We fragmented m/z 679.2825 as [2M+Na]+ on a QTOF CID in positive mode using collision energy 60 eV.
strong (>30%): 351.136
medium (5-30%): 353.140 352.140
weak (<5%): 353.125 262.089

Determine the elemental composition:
C15H24N2O4S
